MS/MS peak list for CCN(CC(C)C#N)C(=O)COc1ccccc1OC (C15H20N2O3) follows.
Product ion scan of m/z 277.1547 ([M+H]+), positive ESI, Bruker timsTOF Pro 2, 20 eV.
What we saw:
TALL [above 30% of base peak]: 137.0604,125.1083. MEDIUM [5-30%]: 122.0372,277.1557,124.0529,111.0926. SHORT [below 5%]: 192.1027,210.1136,111.0562,154.1104,194.1179,107.0500.
CCS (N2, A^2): 162.8
